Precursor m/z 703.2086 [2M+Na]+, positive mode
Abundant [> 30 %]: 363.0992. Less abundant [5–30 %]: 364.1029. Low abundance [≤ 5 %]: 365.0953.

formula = C15H20N2O5S
precursor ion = C30H40N4NaO10S2+
instrument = Bruker timsTOF Pro 2
collision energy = 40 eV
ccs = 246.0
